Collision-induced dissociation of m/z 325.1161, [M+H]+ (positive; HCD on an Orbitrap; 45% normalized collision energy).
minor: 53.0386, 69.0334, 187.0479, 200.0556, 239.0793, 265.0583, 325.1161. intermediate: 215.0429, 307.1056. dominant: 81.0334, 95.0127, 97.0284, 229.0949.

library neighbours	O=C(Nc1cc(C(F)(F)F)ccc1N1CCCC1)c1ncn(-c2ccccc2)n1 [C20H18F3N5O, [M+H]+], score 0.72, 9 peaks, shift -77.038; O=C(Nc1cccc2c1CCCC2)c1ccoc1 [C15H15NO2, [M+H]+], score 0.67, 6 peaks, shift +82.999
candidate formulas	C8H17ClF4N6O (-0.1 ppm), C16H15F3N2O2 (+0.8 ppm), C14H12N8O2 (+1.5 ppm), C19H17FN2S (-2.5 ppm), C19H14F2N2O (+4.3 ppm); 34 CHNOPSFCl formulas within 5 ppm
formula	C16H15F3N2O2
precursor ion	C16H16F3N2O2+
fragments	307.1056 C16H14F3N2O+; 229.0949 C11H12F3N2+; 215.0429 C9H6F3N2O+; 97.0284 C5H5O2+; 95.0127 C5H3O2+
smiles	O=C(Nc1cc(C(F)(F)F)ccc1N1CCCC1)c1ccco1
